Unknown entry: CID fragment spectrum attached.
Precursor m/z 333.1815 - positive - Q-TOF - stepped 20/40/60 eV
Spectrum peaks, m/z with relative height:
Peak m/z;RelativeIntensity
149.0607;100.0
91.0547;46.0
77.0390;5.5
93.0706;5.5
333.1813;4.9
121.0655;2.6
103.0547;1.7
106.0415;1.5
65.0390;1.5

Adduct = [M+H]+
Formula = C18H24N2O4
Groups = amide, lactam, methoxy, benzene ring
Smiles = COc1cccc(C(=O)NC2CCC(=O)NC2C2CCCO2)c1C
